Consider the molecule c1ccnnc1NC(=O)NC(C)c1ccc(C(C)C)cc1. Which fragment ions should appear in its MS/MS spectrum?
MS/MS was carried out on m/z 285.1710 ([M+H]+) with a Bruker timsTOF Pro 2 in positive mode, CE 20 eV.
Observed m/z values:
0-5%:
105.0707 [C8H9+]
5-30%:
96.0564 [C4H6N3+],139.0621 [C5H7N4O+]
30-100%:
147.1177 [C11H15+]
CCS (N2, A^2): 168.4
